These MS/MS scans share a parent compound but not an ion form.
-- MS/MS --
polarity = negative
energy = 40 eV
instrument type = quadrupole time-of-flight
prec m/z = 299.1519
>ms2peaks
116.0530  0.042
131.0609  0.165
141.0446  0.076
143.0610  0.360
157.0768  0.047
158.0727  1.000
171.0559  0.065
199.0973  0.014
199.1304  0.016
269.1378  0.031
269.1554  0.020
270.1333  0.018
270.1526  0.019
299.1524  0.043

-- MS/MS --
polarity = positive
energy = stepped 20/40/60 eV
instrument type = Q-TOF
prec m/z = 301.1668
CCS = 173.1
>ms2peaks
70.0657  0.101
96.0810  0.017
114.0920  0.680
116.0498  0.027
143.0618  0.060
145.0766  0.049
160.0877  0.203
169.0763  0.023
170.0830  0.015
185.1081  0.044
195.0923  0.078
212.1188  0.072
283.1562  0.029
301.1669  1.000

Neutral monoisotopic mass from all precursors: 300.1592 from 299.1519 as [M-H]-, 300.1595 from 301.1668 as [M+H]+.
1. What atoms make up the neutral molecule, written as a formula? C16H20N4O2
2. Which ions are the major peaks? from the [M+H]+ precursor, 212.1188 C13H14N3+, 195.0923 C13H11N2+, 160.0877 C9H10N3+, 114.0920 C6H12NO+, 70.0657 C4H8N+
3. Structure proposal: Cc1cccc2c(NC3CCCN(CCO)C3=O)ncnc12
